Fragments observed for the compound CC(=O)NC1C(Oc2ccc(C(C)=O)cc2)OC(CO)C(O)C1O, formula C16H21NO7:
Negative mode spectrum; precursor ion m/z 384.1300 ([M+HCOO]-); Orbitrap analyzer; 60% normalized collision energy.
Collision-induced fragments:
# mz;intensity
44.9976;6
93.0337;7
135.0440;100
